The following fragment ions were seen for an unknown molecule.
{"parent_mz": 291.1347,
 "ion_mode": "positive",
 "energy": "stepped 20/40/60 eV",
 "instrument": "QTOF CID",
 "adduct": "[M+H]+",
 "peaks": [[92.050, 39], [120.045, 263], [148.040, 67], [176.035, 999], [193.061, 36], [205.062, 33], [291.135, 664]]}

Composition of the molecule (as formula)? C15H18N2O4. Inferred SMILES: Cn1c(=O)oc2c(C(=O)NCC3CCCOC3)cccc21.
